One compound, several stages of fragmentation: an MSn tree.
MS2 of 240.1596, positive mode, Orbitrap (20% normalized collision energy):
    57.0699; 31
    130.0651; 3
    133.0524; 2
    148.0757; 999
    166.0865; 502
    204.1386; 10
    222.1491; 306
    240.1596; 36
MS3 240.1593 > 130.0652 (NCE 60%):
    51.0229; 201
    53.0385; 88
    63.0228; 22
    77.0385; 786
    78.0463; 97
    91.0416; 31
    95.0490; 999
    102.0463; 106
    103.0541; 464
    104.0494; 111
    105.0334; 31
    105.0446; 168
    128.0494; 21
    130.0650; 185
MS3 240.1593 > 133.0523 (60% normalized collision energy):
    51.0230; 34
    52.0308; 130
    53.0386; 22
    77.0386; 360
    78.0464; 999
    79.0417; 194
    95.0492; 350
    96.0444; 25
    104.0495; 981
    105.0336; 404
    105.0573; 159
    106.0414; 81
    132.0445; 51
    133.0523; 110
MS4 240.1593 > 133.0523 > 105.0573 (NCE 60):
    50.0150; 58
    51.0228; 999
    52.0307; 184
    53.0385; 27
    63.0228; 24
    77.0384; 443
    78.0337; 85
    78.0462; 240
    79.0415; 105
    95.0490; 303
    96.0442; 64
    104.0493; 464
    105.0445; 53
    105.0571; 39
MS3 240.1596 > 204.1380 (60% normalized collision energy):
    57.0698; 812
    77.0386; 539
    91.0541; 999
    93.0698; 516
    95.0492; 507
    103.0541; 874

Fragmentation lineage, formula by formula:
C13H22NO3+ -(C4H14O3)-> C9H8N+
C13H22NO3+ -(C5H15O2)-> C8H7NO+ -(CO)-> C7H7N+
C13H22NO3+ -(H4O2)-> C13H18NO+
ADDUCT: [M+H]+
FORMULA: C13H21NO3
SMILES: CC(C)(C)NCC(O)c1ccc(O)c(CO)c1
NAME: Salbutamol
